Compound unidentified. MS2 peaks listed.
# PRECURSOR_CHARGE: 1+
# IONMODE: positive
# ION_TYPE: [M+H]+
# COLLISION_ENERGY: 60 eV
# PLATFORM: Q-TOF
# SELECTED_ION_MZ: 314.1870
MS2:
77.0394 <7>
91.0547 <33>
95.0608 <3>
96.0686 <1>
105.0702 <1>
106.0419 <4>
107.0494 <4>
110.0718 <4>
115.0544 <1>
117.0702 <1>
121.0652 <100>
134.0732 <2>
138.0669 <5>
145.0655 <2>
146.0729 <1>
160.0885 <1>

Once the [M+H]+ adduct is accounted for, M = 314.1870 - 1.0073 = 313.1797 Da.
Q: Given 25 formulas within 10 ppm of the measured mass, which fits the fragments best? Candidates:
C11H23N9S 0.0 ppm, 100%
C18H23N3O2 +2.2 ppm, 100%
C11H20FN9O +7.1 ppm, 100%
Product-ion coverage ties C18H23N3O2 with C11H23N9S; formula assigned as C18H23N3O2 (+2.2 ppm, RDBE 9).
Working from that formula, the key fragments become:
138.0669 C6H8N3O+, loss of C12H16O
121.0652 C8H9O+, loss of C10H15N3O
110.0718 C5H8N3+, loss of C13H16O2
107.0494 C7H7O+, loss of C11H17N3O
106.0419 C5H4N3+, loss of C13H20O2
91.0547 C7H7+, loss of C11H17N3O2
77.0394 C6H5+, loss of C12H19N3O2; phenyl
Observed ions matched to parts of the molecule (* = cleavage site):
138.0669 *C(=O)Nc1cnn(C)c1C
110.0718 *Nc1cnn(C)c1C
107.0494 *c1cccc(OC)c1
77.0394 *c1cccc(*)c1
Top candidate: N-(1,5-dimethyl-1H-pyrazol-4-yl)-1-(3-methoxyphenyl)cyclopentane-1-carboxamide, C18H23N3O2, SMILES COc1cccc(C2(C(=O)Nc3cnn(C)c3C)CCCC2)c1
